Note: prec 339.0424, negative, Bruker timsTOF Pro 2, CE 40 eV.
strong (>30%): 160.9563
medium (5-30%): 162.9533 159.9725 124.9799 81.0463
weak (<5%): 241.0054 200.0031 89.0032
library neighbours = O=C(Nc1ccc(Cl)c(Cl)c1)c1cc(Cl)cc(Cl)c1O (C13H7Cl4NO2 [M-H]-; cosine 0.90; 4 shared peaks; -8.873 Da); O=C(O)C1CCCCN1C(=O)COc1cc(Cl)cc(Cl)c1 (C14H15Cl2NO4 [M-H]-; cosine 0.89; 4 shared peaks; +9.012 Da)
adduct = [M-H]-
formula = C14H14Cl2N4O2
precursor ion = C14H13Cl2N4O2-
rdbe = 9
smiles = O=C(COc1cc(Cl)cc(Cl)c1)NCc1nncn1C1CC1
